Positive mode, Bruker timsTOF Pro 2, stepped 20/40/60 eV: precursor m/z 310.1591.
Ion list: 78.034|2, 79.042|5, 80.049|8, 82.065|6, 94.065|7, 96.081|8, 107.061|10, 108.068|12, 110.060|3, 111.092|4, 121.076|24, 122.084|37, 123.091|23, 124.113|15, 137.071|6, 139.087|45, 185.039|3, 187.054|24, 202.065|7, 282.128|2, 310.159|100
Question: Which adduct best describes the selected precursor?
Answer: [M+H]+
Question: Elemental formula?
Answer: C15H23N3O2S
Question: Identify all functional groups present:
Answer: sulfonamide, pyridine, pyrrolidine
Question: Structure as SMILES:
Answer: CN(C)c1ccc(S(=O)(=O)N2CCCC2C2CCC2)cn1
